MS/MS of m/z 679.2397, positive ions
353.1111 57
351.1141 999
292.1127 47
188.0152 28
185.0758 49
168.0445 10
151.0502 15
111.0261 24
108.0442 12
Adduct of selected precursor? [2M+Na]+. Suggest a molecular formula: C18H20N2O2S. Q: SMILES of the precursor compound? C(C)(SCC(=O)Nc1ccccc1)C(=O)Nc1ccccc1C. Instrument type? Bruker timsTOF Pro 2. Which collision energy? 60 eV. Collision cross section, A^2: 248.5.
